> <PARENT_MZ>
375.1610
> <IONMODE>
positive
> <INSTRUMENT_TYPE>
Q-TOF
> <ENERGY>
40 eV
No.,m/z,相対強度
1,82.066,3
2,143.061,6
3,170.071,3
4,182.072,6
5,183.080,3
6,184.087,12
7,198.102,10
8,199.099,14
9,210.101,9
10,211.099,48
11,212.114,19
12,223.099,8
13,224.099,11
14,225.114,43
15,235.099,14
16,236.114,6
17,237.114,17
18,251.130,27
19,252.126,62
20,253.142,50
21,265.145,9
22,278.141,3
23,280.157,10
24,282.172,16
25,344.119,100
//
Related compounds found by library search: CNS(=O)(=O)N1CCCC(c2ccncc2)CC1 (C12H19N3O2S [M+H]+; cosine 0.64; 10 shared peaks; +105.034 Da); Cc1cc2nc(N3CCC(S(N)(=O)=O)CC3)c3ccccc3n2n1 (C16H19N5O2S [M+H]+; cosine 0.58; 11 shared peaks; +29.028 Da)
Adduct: [M+H]+
From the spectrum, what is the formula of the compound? C17H22N6O2S
Q: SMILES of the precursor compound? CNS(=O)(=O)NC1CCN(c2nc3cc(C)nn3c3ccccc23)CC1
Assigned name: methyl[(1-{2-methylpyrazolo[1,5-a]quinazolin-5-yl}piperidin-4-yl)sulfamoyl]amine
